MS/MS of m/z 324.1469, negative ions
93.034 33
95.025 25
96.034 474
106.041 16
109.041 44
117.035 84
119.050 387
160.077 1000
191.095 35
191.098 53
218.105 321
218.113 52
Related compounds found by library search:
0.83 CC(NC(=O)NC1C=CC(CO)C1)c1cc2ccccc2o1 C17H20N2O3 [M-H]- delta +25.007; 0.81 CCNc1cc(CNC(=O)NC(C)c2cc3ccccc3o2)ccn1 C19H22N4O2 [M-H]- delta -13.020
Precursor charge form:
[M-H]-
State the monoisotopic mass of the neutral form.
325.1539
Give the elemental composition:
C17H19N5O2
Predicted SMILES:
N(Cc1nnc2n1CCC2)C(=O)NC(C)c1cc2ccccc2o1
Instrument:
Bruker timsTOF Pro 2
Which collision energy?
40 eV
CCS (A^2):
174.0
